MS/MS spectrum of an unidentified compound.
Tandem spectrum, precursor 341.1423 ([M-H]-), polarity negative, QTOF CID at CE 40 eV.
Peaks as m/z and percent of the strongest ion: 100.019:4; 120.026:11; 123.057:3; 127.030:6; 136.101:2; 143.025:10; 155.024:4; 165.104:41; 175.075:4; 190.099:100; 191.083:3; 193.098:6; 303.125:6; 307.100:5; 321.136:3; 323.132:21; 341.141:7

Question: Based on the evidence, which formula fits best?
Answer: C18H19FN4O2
Question: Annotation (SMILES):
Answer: Cc1nc(C(C)(C)C)[nH]c(=O)c1C(=O)NCc1ccc(C#N)cc1F
